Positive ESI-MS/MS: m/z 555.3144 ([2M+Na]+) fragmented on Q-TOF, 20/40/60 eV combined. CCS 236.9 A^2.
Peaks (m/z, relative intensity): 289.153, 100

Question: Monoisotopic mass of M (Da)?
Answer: 266.1630
Question: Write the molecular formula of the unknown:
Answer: C14H22N2O3
Question: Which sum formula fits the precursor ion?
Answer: C28H44N4NaO6+
Question: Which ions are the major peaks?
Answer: 289.153 C14H22N2NaO3+
